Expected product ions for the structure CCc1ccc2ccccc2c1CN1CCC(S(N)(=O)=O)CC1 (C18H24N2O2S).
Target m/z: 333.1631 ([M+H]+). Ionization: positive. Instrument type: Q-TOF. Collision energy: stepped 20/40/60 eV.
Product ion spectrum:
128.0626,3.2(C10H8+)  129.0698,2.3(C10H9+)  141.0704,15.7(C11H9+)  152.0624,2.1(C12H8+)  153.0702,12.9(C12H9+)  154.0780,38.8(C12H10+)  167.0859,2.9(C13H11+)  169.1018,100.0(C13H13+)  333.1632,4.7(C18H25N2O2S+)
